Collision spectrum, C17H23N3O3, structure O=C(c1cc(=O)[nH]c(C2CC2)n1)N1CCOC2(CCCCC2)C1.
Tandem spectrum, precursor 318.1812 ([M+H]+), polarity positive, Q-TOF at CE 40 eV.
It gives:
67.0544[19] <C5H7+>
68.0130[4] <C3H2NO+>
68.0495[23] <C4H6N+>
91.0544[5] <C7H7+>
93.0701[16] <C7H9+>
95.0856[92] <C7H11+>
110.0967[7] <C7H12N+>
135.0557[54] <C7H7N2O+>
138.1285[19] <C9H16N+>
139.0512[6]
162.0667[37] <C8H8N3O+>
163.0508[26] <C8H7N2O2+>
181.0616[64]
206.0931[100] <C10H12N3O2+>
207.0921[20]
224.1034[26] <C10H14N3O3+>
Collision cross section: 180.7
